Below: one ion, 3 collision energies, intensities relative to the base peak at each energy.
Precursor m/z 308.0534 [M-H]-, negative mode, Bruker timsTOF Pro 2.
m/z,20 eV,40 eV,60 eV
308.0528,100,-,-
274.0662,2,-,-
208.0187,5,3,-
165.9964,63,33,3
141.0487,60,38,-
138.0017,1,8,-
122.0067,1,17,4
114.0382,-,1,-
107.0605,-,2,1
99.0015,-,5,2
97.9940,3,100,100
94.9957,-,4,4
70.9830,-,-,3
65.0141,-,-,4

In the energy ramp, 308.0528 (C13H14N3O2S2-) starts as the base peak and 97.9940 (C3H2N2S-) ends as it.
1. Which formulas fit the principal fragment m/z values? 165.9964 C7H4NO2S-; 141.0487 C6H9N2S-; 122.0067 C6H4NS-; 97.9940 C3H2N2S-
2. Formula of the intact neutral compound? C13H15N3O2S2
3. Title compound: N-[5-(propan-2-yl)-1,3-thiazol-2-yl]-2-[(thiophen-3-yl)formamido]acetamide
4. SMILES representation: CC(C)c1cnc(NC(=O)CNC(=O)c2ccsc2)s1
